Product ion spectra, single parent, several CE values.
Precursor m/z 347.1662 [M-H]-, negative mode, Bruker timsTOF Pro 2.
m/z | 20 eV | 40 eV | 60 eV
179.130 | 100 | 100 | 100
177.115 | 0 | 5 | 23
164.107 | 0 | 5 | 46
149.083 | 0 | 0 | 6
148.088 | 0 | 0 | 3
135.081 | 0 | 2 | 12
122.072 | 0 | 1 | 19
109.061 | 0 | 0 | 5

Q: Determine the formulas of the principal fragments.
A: 179.130 C9H15N4-; 177.115 C9H13N4-; 122.072 C6H8N3-
Q: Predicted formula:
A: C16H24N6OS
Q: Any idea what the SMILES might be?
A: CCc1nc(C2CCN(C(=O)Nc3ncc(C(C)C)s3)CC2)n[nH]1
Q: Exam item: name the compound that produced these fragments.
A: 4-(5-ethyl-1H-1,2,4-triazol-3-yl)-N-[5-(propan-2-yl)-1,3-thiazol-2-yl]piperidine-1-carboxamide
